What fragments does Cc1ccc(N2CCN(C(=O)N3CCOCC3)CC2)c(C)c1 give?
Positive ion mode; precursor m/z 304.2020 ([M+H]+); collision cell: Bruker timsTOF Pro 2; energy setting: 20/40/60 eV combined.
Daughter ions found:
70.029 <36>
114.055 <50>
131.073 <5>
132.081 <8>
146.096 <6>
147.104 <3>
148.112 <4>
157.097 <6>
188.131 <3>
189.138 <3>
217.134 <92>
304.203 <100>
CCS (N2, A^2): 172.0
